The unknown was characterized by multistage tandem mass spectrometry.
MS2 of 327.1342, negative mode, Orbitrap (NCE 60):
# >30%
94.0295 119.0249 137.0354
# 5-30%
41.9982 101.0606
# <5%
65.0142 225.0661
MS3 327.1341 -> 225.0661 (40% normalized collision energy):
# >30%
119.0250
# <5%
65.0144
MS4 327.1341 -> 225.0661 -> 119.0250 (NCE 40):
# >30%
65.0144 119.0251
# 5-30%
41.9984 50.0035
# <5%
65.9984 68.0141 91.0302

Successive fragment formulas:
C18H19N2O4- -(C5H10O2)-> C13H9N2O2- -(C7H6O)-> C6H3N2O-
- What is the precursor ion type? [M-H]-
- What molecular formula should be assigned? C18H20N2O4
- Top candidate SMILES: CC(C)CC(=O)n1cc(C(N)=O)c(=O)cc1C(O)c1ccccc1
